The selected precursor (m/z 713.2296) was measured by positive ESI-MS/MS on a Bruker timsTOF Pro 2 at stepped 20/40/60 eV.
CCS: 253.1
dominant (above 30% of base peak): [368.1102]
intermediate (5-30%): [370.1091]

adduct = [2M+Na]+
formula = C16H21F2NO3S
fragments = 368.1102 C16H21F2NNaO3S+
